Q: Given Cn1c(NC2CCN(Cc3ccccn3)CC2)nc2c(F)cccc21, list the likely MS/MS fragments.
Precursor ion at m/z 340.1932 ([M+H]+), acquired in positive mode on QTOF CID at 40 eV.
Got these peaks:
{"peaks": [[83.075, 7, "C5H9N+"], [92.051, 22, "C6H6N+"], [93.058, 9], [121.077, 90, "C7H9N2+"], [144.082, 13, "C10H10N+"], [146.098, 14, "C10H12N+"], [147.093, 10, "C9H11N2+"], [158.097, 8, "C11H12N+"], [175.124, 100, "C11H15N2+"], [178.079, 18, "C9H9FN3+"], [204.094, 13, "C11H11FN3+"], [232.125, 31, "C13H15FN3+"]]}
